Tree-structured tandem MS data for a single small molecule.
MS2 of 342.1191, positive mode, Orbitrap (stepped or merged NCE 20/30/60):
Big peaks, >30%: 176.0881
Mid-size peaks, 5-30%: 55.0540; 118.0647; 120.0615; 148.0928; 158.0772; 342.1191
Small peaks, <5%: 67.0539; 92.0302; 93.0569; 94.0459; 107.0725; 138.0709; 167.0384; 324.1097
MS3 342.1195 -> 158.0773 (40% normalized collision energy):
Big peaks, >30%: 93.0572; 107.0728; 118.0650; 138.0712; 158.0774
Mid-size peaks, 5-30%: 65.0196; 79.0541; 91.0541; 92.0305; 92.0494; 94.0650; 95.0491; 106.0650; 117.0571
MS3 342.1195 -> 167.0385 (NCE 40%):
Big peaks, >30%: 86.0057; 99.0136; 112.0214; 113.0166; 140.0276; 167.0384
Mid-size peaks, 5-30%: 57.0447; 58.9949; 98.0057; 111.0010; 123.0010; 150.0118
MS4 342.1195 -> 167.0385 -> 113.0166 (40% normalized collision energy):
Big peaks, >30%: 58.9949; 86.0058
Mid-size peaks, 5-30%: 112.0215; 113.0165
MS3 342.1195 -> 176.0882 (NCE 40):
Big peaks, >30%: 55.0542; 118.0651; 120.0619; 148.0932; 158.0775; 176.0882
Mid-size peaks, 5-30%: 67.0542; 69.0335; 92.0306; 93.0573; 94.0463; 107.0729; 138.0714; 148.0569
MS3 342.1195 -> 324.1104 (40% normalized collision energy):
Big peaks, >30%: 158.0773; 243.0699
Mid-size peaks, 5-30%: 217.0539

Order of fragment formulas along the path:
C14H18F2N5OS+ -(C6H8N4OS)-> C8H10F2N+
C14H18F2N5OS+ -(C8H11F2NO)-> C6H7N4S+ -(C2H2N2)-> C4H5N2S+
C14H18F2N5OS+ -(C6H6N4S)-> C8H12F2NO+
C14H18F2N5OS+ -(H2O)-> C14H16F2N5S+
1. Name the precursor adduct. [M+H]+
2. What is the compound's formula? C14H17F2N5OS
3. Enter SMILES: O=C(Nc1cn[nH]c1-c1nccs1)C1CCN(CC(F)F)CC1
